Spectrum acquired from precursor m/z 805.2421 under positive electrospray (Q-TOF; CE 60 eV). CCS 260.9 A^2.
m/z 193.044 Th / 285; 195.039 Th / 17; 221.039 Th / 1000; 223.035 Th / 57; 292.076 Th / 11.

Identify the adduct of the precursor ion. [2M+H]+. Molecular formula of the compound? C19H19FN4O3S. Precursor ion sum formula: C38H39F2N8O6S2+. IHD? 12. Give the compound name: 2-(2-{5,6-dimethyl-4-oxo-3H,4H-thieno[2,3-d]pyrimidin-3-yl}-N-methylacetamido)-N-(4-fluorophenyl)acetamide. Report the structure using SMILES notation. Cc1sc2ncn(CC(=O)N(C)CC(=O)Nc3ccc(F)cc3)c(=O)c2c1C.
